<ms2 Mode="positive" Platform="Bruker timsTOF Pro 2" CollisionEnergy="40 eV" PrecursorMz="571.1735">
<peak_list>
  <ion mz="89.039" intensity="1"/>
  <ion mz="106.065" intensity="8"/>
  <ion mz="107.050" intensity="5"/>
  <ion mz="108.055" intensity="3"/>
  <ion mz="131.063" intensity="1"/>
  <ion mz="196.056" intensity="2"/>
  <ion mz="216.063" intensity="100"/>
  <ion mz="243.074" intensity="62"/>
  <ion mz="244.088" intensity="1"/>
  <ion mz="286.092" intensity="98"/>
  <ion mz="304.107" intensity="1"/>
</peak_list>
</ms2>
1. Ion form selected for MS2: [2M+H]+
2. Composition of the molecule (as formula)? C11H10F3N5O
3. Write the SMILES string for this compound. O=C(CC(F)(F)F)Nc1ccc(Cc2nnn[nH]2)cc1
